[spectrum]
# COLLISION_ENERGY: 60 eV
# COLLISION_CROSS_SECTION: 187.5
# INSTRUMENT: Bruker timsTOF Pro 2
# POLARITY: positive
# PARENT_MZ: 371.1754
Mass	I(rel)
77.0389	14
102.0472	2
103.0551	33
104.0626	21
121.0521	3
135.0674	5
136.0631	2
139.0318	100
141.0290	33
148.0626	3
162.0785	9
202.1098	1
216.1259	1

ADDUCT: [M+H]+
FORMULA: C19H23ClN6
SMILES: Cc1ccc(CNCC2CCCN(c3nccn4cnnc34)C2)c(Cl)c1
NAME: [(2-chloro-4-methylphenyl)methyl][(1-{[1,2,4]triazolo[4,3-a]pyrazin-8-yl}piperidin-3-yl)methyl]amine
